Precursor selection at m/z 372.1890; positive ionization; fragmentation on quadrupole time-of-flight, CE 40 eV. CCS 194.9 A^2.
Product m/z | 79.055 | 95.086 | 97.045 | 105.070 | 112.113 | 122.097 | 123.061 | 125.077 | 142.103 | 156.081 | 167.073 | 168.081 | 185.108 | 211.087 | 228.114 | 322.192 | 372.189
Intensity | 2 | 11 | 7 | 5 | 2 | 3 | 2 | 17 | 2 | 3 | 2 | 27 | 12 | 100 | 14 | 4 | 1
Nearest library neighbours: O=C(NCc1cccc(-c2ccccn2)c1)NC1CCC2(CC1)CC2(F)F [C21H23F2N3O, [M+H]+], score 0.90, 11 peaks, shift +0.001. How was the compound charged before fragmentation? [M+H]+. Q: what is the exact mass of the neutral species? 371.1809. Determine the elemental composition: C21H23F2N3O. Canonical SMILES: O=C(NCc1cccc(-c2cccnc2)c1)NC1CCC2(CC1)CC2(F)F.
